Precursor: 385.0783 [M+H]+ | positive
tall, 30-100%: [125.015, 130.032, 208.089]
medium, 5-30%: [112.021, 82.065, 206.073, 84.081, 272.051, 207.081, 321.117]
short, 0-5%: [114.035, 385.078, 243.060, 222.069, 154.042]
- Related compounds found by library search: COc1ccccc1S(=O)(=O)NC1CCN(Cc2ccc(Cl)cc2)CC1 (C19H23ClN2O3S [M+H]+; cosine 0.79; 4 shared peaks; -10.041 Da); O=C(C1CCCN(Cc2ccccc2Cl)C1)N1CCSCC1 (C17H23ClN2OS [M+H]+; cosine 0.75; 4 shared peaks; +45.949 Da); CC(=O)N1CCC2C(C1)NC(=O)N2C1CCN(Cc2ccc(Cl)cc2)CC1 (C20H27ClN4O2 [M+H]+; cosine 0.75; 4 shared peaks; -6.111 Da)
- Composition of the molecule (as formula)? C17H18ClFN2O3S
- Precursor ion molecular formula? C17H19ClFN2O3S+
- List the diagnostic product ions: 125.015 = chlorobenzyl
- Putative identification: 2-({1-[(3-chlorophenyl)methanesulfonyl]pyrrolidin-3-yl}methoxy)-5-fluoropyridine
- Annotated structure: O=S(=O)(Cc1cccc(Cl)c1)N1CCC(COc2ccc(F)cn2)C1
- Instrument: Orbitrap ID-X
- Energy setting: 30% (normalized)
